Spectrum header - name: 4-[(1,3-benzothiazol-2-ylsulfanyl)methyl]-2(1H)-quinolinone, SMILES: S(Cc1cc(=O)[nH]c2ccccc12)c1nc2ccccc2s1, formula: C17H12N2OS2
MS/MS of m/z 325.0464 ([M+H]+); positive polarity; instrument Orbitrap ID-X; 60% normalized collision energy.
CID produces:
{"mzs": [130.0650, 136.0214, 138.0370, 141.0570, 148.0214, 159.0677, 166.9856, 172.0215, 190.0320, 263.0635, 273.0489, 291.0586],
 "intensities": [92, 68, 28, 10, 8, 100, 17, 15, 96, 17, 8, 58]}
